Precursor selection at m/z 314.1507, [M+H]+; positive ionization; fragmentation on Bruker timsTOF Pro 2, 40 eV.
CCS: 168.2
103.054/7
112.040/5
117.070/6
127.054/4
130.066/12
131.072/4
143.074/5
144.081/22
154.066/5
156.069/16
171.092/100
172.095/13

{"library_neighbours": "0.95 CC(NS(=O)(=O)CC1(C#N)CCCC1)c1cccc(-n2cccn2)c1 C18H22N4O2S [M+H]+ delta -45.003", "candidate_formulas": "C10H25ClN5O2P (-0.1 ppm), C17H19N3O3 (+2.5 ppm), C9H23N5O5S (+4.6 ppm), C9H24ClN7OS (-5.5 ppm), C12H17F2N7O (-9.1 ppm); 34 CHNOPSFCl formulas within 10 ppm", "formula": "C17H19N3O3", "smiles": "O=C(OC)C1CC1C(=O)NC(C)c1cccc(-n2cccn2)c1"}
